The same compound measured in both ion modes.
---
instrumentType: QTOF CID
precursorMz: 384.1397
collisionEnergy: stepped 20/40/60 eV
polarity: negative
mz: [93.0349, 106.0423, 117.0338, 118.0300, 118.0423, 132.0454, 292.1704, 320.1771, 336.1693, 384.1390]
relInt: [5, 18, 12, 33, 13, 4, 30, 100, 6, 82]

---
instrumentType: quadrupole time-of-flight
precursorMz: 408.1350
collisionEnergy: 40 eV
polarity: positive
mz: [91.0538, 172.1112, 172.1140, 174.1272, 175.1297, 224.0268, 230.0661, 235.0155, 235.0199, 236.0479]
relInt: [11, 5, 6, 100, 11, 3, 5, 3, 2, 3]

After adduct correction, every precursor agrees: 385.1470 from 384.1397 as [M-H]-, 385.1458 from 408.1350 as [M+Na]+.
{"formula": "C20H23N3O3S", "fragments": "from the [M+Na]+ precursor, 174.1272 C12H16N+; 172.1112 C12H14N+; 91.0538 C7H7+", "smiles": "CC(NS(=O)(=O)Cc1noc2ccccc12)c1cccc(N2CCCC2)c1"}
